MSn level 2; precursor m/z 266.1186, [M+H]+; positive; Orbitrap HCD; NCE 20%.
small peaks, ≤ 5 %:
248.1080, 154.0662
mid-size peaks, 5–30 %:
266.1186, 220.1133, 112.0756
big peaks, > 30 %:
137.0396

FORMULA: C14H16FNO3
SMILES: Cc1ccc(F)cc1C(=O)NC1CCC(C(=O)O)C1
